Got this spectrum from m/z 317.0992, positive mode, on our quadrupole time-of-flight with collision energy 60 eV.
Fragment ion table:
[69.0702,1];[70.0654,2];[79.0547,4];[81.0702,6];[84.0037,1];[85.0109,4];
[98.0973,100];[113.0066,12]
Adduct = [M+H]+
Formula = C13H20N2O3S2
Smiles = CS(=O)(=O)c1ccc(CNC(=O)C2CCCCCN2)s1
